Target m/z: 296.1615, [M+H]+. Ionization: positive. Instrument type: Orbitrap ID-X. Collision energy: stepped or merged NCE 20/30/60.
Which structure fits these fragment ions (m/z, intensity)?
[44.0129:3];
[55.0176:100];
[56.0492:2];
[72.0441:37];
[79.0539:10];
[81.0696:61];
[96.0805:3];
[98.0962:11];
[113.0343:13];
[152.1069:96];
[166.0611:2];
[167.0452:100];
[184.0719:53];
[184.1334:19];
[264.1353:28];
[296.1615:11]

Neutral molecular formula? C14H21N3O4
Can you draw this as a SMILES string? C1CCC(NC(=O)CCn2cc[nH]c(=O)c2=O)CC1OC
